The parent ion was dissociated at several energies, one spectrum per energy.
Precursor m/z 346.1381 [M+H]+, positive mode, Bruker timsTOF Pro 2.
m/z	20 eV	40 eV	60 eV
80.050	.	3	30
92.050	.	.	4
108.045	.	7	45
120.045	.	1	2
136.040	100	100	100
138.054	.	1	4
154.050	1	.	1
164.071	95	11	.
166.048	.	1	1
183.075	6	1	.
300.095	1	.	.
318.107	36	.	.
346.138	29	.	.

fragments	318.107 C13H15F3N3O3+; 136.040 C7H6NO2+; 108.045 C6H6NO+
formula	C15H18F3N3O3
smiles	CCOc1nc(C)ccc1C(=O)N1CC(C(N)=O)C(C(F)(F)F)C1
